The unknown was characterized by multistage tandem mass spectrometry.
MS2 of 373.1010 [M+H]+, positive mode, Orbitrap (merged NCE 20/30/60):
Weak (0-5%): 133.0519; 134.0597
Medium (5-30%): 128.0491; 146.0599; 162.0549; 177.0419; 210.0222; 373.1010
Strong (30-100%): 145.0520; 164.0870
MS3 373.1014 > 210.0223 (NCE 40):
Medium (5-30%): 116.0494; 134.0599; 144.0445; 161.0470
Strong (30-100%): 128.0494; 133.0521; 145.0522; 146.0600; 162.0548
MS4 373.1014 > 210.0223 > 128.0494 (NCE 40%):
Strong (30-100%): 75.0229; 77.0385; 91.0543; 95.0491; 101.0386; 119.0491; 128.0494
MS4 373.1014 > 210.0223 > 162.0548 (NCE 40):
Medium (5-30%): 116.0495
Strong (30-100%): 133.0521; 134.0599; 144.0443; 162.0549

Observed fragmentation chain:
C19H18FN2O3S+ -(C10H10FN)-> C9H8NO3S+ -(H2O3S)-> C9H6N+
C19H18FN2O3S+ -(C10H10FN)-> C9H8NO3S+ -(OS)-> C9H8NO2+
formula	C19H17FN2O3S
smiles	Cc1cc(F)cc2c1CN(S(=O)(=O)c1ccc3[nH]c(=O)ccc3c1)CC2
name	6-[(6-fluoro-8-methyl-1,2,3,4-tetrahydroisoquinolin-2-yl)sulfonyl]-1,2-dihydroquinolin-2-one
